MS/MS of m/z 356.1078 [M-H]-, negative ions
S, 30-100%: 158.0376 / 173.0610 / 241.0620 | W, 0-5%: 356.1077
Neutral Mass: 357.1147
Formula: C18H19N3O3S
Fragments: 173.0610 C11H9O2-
Smiles: CCc1ccc2oc(C(=O)Nc3nnc(CC(C)C)s3)cc(=O)c2c1
Name: 6-ethyl-N-[5-(2-methylpropyl)-1,3,4-thiadiazol-2-yl]-4-oxo-4H-chromene-2-carboxamide
Instrument: Bruker timsTOF Pro 2
Collision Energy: 40 eV
Ccs: 196.3
